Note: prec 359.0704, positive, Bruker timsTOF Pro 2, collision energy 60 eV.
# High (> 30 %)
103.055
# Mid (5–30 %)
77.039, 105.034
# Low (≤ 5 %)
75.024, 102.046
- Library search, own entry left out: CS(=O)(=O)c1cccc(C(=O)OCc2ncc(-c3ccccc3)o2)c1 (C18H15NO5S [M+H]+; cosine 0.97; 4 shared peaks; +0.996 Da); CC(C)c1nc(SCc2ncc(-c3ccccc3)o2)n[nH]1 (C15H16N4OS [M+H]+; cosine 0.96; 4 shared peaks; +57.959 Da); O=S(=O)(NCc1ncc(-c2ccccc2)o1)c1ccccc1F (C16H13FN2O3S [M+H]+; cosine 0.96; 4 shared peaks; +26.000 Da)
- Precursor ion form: [M+H]+
- Possible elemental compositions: C17H14N2O5S (+2.2 ppm), C12H20ClF5S2 (+4.5 ppm), C14H18N2O5S2 (-7.2 ppm), C13H18Cl2F2N2O3 (-8.7 ppm); 144 CHNOPSFCl formulas within 10 ppm
- Which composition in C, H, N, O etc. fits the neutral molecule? C17H14N2O5S
- What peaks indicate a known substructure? 105.034 = benzoyl, 77.039 = phenyl
- What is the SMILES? NS(=O)(=O)c1ccc(C(=O)OCc2ncc(-c3ccccc3)o2)cc1
